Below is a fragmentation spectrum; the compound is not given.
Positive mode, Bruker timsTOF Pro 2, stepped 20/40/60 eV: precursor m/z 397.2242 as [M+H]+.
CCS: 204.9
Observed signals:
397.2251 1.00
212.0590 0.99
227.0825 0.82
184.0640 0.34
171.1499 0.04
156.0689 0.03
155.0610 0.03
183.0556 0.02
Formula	C22H28N4O3
Name	N-(2-methoxyphenyl)-3-[4-(oxan-4-yl)piperazine-1-carbonyl]pyridin-2-amine
Smiles	COc1ccccc1Nc1ncccc1C(=O)N1CCN(C2CCOCC2)CC1
